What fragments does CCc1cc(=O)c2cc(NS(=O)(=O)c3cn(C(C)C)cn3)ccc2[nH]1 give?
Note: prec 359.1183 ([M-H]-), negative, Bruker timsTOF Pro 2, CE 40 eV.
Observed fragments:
63.964 (5.1) <O2S->; 109.078 (69.7) <C6H9N2->; 171.057 (5.3) <C10H7N2O->; 173.039 (100.0); 186.081 (56.4) <C11H10N2O->
CCS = 178.0
